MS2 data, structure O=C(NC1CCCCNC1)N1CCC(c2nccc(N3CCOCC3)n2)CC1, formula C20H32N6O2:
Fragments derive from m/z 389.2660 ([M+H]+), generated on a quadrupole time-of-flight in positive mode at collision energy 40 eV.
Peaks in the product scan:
98.097 20 C6H12N+
141.103 35 C7H13N2O+
232.145 23 C13H18N3O+
247.156 8 C13H19N4O+
249.171 100 C13H21N4O+
275.151 6 C14H19N4O2+
Ion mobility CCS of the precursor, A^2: 204.6
